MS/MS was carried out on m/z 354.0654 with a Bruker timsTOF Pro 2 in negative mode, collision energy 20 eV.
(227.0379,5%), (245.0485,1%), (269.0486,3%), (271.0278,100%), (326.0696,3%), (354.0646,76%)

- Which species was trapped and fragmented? [M-H]-
- Which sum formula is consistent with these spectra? C18H14ClN3O3
- Can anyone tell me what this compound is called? N-[2-(4-chlorobenzamido)phenyl]-3-methyl-1,2-oxazole-5-carboxamide
- 2D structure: Cc1cc(C(=O)Nc2ccccc2NC(=O)c2ccc(Cl)cc2)on1
